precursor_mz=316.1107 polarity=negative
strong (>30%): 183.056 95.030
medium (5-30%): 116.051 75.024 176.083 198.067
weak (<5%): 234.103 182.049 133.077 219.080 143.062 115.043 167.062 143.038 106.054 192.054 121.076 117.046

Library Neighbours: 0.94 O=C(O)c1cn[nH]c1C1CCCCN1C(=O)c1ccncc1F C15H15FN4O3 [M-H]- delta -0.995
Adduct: [M-H]-
Formula: C16H16FN3O3
Precursor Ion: C16H15FN3O3-
Smiles: O=C(O)c1cn[nH]c1C1CCCCN1C(=O)c1ccccc1F
Name: 5-[1-(2-fluorobenzoyl)piperidin-2-yl]-1H-pyrazole-4-carboxylic acid
Instrument: Bruker timsTOF Pro 2
Collision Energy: 40 eV
Ccs: 167.9
